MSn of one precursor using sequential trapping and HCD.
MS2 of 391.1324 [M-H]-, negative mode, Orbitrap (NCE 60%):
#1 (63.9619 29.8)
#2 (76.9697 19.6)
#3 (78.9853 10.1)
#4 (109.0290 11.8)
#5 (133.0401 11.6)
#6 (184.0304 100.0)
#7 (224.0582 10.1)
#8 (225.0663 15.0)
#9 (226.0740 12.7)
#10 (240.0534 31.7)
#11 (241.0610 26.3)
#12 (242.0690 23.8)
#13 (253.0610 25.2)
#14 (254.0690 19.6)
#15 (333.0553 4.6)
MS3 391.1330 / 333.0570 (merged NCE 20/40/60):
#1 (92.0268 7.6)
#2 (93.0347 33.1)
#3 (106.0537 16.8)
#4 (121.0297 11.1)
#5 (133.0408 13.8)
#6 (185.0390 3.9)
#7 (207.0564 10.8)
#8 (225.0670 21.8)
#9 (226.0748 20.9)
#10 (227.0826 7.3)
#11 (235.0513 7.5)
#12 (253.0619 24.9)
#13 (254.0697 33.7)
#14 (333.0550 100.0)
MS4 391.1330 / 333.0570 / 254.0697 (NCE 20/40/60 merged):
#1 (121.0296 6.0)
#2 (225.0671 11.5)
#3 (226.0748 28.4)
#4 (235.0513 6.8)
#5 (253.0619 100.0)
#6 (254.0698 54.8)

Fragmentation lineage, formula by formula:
C19H23N2O5S-, minus C4H10 gives C15H13N2O5S-
Q: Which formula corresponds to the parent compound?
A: C19H24N2O5S
Q: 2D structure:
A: CCCOc1ccc(C(=O)Nc2cccc(NS(C)(=O)=O)c2)cc1OCC
